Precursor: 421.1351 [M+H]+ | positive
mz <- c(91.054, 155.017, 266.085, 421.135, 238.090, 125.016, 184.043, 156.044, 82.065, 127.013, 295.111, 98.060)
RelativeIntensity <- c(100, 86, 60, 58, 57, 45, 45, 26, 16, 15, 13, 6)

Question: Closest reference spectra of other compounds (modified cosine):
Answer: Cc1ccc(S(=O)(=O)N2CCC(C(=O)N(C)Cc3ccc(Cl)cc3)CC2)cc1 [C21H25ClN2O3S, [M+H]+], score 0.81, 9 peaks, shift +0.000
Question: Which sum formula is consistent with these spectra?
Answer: C21H25ClN2O3S
Question: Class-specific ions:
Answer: 125.016 = chlorobenzyl; 91.054 = benzyl/tropylium
Question: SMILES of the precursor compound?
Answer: Cc1ccc(S(=O)(=O)N2CCC(C(=O)N(C)Cc3cccc(Cl)c3)CC2)cc1
Question: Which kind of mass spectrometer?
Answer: Bruker timsTOF Pro 2
Question: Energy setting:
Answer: stepped 20/40/60 eV
Question: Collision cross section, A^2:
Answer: 192.7
